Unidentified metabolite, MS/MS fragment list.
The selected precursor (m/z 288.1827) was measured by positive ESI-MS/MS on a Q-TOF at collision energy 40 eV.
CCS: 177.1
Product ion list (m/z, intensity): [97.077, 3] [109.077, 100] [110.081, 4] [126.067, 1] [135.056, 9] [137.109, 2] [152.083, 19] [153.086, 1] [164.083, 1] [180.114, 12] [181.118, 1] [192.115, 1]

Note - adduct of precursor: [M+H]+. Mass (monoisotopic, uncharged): 287.1746. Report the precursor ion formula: C15H22N5O+. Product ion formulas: 180.114 C9H14N3O+; 152.083 C7H10N3O+; 135.056 C7H7N2O+; 109.077 C6H9N2+; 97.077 C5H9N2+. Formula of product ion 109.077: C6H9N2+. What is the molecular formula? C15H21N5O. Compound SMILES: Cc1c(CNC(=O)c2c(C3CCC3)cnn2C)cnn1C.
